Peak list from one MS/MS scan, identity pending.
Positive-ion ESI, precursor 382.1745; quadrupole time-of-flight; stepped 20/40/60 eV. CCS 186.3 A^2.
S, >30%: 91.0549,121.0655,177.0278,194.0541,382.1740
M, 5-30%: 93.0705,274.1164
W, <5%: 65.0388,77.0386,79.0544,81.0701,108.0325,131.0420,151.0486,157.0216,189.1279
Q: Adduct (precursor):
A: [M+H]+
Q: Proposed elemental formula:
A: C19H22F3N3O2
Q: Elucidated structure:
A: n1cc(C(=O)NCC2(c3ccccc3OC)CCCC2)cn1CC(F)(F)F
Q: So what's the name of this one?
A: N-{[1-(2-methoxyphenyl)cyclopentyl]methyl}-1-(2,2,2-trifluoroethyl)-1H-pyrazole-4-carboxamide
